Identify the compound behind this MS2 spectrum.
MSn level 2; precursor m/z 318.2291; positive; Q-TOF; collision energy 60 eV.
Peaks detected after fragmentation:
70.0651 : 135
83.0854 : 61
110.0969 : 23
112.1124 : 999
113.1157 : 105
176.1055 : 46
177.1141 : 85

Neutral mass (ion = [M+H]+): 318.2291 - 1.0073 = 317.2218 Da.
For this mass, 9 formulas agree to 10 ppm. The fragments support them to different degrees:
C17H27N5O +0.8 ppm, 93%
C17H35NS2 +2.3 ppm, 84%
C14H28FN5O2 -2.8 ppm, 90%
C15H32N3O2P -4.4 ppm, 90%
C16H32ClN3O -4.9 ppm, 90%
Looks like C17H27N5O is the answer: fragments fit, +0.8 ppm, RDBE 7.
What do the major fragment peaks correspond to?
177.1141 C9H13N4+, loss of C8H15NO
176.1055 C11H14NO+, loss of C6H14N4
112.1124 C7H14N+, loss of C10H14N4O
83.0854 C6H11+, loss of C11H17N5O
70.0651 C4H8N+, loss of C13H20N4O; pyrrolinium (proline/pyrrolidine immonium)
The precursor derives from 1-[3-(dimethylamino)-5H,6H,7H,8H-pyrido[4,3-c]pyridazin-6-yl]-2-(3,3-dimethylpyrrolidin-1-yl)ethan-1-one (C17H27N5O), SMILES N1(CC(=O)N2CCc3nnc(N(C)C)cc3C2)CCC(C)(C)C1.
